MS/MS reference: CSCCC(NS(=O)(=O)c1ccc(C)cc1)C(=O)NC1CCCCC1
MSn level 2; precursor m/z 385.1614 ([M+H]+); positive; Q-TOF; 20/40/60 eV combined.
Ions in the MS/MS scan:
mz <- c(61.011, 83.086, 91.054, 99.056, 100.113, 102.038, 104.053, 139.022, 155.017, 210.059, 255.080, 258.062, 260.059, 337.158, 339.158, 385.161)
I <- c(3, 6, 50, 43, 15, 8, 22, 3, 18, 6, 22, 100, 10, 76, 6, 35)
label <- c("C2H5S+", "C6H11+", "C7H7+", NA, "C6H14N+", "C4H8NS+", "C4H10NS+", "C7H7OS+", "C7H7O2S+", "C10H12NO2S+", "C11H15N2O3S+", "C11H16NO2S2+", NA, "C17H25N2O3S+", "C17H27N2OS2+", "C18H29N2O3S2+")
